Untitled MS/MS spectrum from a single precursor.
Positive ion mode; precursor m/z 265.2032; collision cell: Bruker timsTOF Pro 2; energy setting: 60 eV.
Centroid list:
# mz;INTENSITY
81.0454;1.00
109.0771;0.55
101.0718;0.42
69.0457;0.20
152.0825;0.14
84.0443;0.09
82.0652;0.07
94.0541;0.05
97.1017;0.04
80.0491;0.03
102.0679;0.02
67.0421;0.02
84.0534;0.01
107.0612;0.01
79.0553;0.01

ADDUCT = [M+H]+
NEUTRAL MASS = 264.1950
FORMULA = C14H24N4O
RDBE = 5
SMILES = CC(Cn1cccn1)NC(=O)NC1CCCCC1C
NAME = 1-(2-methylcyclohexyl)-3-[1-(1H-pyrazol-1-yl)propan-2-yl]urea
